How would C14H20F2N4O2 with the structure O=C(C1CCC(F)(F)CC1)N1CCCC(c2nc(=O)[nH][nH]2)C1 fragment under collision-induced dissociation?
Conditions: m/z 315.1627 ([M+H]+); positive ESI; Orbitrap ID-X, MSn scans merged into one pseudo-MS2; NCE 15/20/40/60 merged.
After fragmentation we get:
<peaks>
55.0290|5
55.0541|3
59.0291|8
77.0385|2
79.0541|31
95.0490|3
98.0348|16
99.0603|63
116.0454|5
140.0818|58
169.1085|100
295.1566|92
315.1626|40
</peaks>
